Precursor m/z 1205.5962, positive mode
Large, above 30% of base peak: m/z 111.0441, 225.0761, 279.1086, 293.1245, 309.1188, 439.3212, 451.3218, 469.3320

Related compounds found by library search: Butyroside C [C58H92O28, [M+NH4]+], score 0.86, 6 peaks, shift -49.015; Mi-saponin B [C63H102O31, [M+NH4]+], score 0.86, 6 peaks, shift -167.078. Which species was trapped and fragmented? [M+H-H2O]+. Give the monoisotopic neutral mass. 1222.5982. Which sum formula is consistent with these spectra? C58H94O27. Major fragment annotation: 309.1188 C12H21O9+, 293.1245 C12H21O8+, 279.1086 C11H19O8+, 111.0441 C6H7O2+. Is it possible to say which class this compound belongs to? Terpene glycosides. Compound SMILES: CC1OC(OC2C(O)COC(OC3C(C)OC(OC4C(OC(=O)C56CCC(C)(C)CC5C5=CCC7C8(C)CC(O)C(OC9OC(CO)C(O)C(O)C9O)C(C)(CO)C8C(O)CC7(C)C5(C)CC6)OCC(O)C4O)C(O)C3O)C2O)C(O)C(O)C1O. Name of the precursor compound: Mi-saponin A. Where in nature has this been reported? Madhuca longifolia, Mimusops elengi, Argania spinosa, Mimusops laurifolia. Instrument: Orbitrap ID-X. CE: NCE 15%.
